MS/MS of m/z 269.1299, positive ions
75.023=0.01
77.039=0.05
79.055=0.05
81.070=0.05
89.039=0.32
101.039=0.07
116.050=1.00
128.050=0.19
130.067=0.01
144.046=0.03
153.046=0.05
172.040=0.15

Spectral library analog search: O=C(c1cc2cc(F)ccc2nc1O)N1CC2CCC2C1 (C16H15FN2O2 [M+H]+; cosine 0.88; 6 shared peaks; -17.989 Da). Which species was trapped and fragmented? [M+H]+. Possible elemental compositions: C15H21ClO2 (-1.4 ppm), C11H22FO4P (-5.0 ppm), C16H16N2O2 (+5.4 ppm), C11H14F2N6 (-8.1 ppm), C21H16 (-9.6 ppm); 20 CHNOPSFCl formulas within 10 ppm. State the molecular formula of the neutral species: C16H16N2O2. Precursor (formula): C16H17N2O2+. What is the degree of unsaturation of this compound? 10. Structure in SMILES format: O=C(NCC1C2CCC21)c1cc2ccccc2[nH]c1=O. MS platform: Bruker timsTOF Pro 2. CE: 60 eV. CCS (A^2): 161.5.
